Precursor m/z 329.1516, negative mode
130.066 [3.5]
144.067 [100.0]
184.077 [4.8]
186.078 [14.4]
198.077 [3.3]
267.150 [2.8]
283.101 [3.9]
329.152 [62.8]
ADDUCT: [M-H]-
NEUTRAL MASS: 330.1580
FORMULA: C18H22N2O4
GROUPS: carboxylic acid; amide; methoxy; benzene ring; indole; pyrrolidine
SMILES: c1[nH]c2c(C)cccc2c1CCC(=O)N1CC(OC)CC1C(=O)O
INSTRUMENT: Bruker timsTOF Pro 2
COLLISION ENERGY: 20 eV
CCS: 184.9
